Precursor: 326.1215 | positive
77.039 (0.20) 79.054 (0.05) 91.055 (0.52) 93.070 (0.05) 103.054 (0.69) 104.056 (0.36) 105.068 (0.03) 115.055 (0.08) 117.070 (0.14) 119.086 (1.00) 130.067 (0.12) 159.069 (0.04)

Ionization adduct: [M+H]+
Molecular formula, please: C19H19NO2S
Structure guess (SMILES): Cc1cc(C)cc(CS(=O)Cc2coc(-c3ccccc3)n2)c1
Instrument: Bruker timsTOF Pro 2
CE: 60 eV
Collision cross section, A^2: 168.8
